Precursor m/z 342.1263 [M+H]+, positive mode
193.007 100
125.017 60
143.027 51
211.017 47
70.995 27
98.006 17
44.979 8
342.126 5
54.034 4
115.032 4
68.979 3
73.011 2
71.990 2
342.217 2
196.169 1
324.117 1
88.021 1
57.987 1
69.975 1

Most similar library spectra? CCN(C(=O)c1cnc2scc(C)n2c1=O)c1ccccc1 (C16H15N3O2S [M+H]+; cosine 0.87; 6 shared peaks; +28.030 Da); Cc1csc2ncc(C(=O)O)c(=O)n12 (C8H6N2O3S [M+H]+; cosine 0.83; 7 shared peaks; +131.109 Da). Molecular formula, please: C18H19N3O2S. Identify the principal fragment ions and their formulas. 193.007 C8H5N2O2S+; 125.017 C5H5N2S+. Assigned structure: c1(C(=O)Nc2ccc(CCCC)cc2)cnc2scc(C)n2c1=O. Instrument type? Orbitrap ID-X, MSn scans merged into one pseudo-MS2. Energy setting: stepped or merged NCE 20/30/40/60.
